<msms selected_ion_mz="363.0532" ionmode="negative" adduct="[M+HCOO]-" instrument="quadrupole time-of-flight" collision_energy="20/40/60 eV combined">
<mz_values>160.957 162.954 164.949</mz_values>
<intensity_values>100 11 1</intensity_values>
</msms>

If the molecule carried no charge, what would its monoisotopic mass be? 318.0538
Formulas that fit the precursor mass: C12H8ClFN8 (+1.7 ppm), C13H16Cl2N2O3 (+3.8 ppm), C9H20ClN2O4PS (-6.3 ppm), C13H3FN10 (+7.5 ppm); 81 CHNOPSFCl formulas within 10 ppm
Elemental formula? C13H16Cl2N2O3
Parent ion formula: C14H17Cl2N2O5-
Best-matching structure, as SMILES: C=CCNC(=O)NCC(O)COc1cccc(Cl)c1Cl
